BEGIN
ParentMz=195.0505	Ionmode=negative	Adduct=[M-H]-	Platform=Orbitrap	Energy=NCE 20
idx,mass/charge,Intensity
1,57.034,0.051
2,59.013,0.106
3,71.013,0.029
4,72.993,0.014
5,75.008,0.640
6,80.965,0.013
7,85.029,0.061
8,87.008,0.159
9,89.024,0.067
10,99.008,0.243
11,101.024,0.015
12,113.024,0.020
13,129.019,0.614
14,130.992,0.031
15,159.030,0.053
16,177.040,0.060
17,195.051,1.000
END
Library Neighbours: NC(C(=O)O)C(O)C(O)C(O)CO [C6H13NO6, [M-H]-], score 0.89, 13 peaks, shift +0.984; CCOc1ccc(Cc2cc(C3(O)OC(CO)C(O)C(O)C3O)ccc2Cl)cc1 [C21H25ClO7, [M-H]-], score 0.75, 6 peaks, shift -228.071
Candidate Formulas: C7H11ClF2N2 (-0.5 ppm), C6H12O7 (-2.7 ppm), C5H7F3N4O (+3.0 ppm), C7H13FO3S (+4.2 ppm)
Formula: C6H12O7
Fragments: 129.019 C5H5O4-, 99.008 C4H3O3-, 87.008 C3H3O3-, 75.008 C2H3O3-, 59.013 C2H3O2-
Diagnostic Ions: 59.013 = acetate or sugar cross-ring ion
Class: Organooxygen compounds / Carbohydrates and carbohydrate conjugates
Np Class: Carbohydrates; Saccharides; Monosaccharides
Smiles: OC(C(O)C(=O)O)C(O)C(O)CO
Name: gluconic acid
Reported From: Escherichia coli, Arabidopsis thaliana, Vicia faba and 5 more
